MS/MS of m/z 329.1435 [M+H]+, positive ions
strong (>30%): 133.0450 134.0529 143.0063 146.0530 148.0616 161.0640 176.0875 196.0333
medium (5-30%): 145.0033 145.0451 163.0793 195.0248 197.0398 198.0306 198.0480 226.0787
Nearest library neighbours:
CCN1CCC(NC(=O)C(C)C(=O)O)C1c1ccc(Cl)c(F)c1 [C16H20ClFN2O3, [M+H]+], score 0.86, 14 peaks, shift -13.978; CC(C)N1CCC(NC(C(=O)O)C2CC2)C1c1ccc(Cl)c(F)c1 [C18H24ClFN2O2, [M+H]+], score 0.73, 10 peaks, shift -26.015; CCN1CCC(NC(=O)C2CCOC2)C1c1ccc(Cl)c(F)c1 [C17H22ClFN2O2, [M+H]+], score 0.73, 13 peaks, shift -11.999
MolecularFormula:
C16H22ClFN2O2
Proposed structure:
CCN1CCC(NC(=O)C(C)OC)C1c1ccc(Cl)c(F)c1
Which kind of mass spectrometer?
Bruker timsTOF Pro 2
Which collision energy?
60 eV
Collision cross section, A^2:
178.4
